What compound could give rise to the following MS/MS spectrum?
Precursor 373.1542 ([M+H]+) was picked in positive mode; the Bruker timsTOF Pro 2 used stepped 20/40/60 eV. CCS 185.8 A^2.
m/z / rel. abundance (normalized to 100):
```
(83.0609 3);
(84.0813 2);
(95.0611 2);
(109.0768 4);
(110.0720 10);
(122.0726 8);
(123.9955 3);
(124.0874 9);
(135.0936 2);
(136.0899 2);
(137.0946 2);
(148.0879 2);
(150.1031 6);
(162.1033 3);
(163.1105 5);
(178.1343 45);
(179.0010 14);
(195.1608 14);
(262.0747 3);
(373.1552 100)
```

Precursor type [M+H]+; M(neutral) = 373.1542 - 1.0073 = 372.1469 Da.
Elemental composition C18H21ClN6O (+1.0 ppm, RDBE 11), picked from 97 formulas within 10 ppm.
Major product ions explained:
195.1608 C10H19N4+, loss of C8H3ClN2O
179.0010 C8H4ClN2O+, loss of C10H18N4
178.1343 C10H16N3+, loss of C8H6ClN3O
162.1033 C9H12N3+, loss of C9H10ClN3O
150.1031 C8H12N3+, loss of C10H10ClN3O
124.0874 C6H10N3+, loss of C12H12ClN3O
110.0720 C5H8N3+, loss of C13H14ClN3O
109.0768 C6H9N2+, loss of C12H13ClN4O
83.0609 C4H7N2+, loss of C14H15ClN4O
Assign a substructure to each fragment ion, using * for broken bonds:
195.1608 *NC1CCCN(c2cc(C)nn2C)C1
179.0010 *C(=O)c1n[nH]c2ccc(Cl)cc12
178.1343 *C1CCCN(c2cc(C)nn2C)C1
110.0720 *N(*)c1cc(C)nn1C
Spectrum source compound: c1(C)cc(N2CCCC(NC(=O)c3n[nH]c4ccc(Cl)cc34)C2)n(C)n1, C18H21ClN6O.
